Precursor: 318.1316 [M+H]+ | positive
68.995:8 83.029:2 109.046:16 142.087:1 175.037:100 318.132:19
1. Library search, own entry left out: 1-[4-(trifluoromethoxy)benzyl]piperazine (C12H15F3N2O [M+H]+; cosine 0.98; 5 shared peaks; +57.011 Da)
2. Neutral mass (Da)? 317.1239
3. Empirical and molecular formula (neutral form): C15H18F3NO3
4. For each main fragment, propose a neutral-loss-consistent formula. 175.037 C8H6F3O+; 68.995 CF3+
5. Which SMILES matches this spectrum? FC(F)(F)Oc1ccc(CN2CCOCC23CCOC3)cc1
6. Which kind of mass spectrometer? Bruker timsTOF Pro 2
7. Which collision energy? stepped 20/40/60 eV
8. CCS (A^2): 169.1
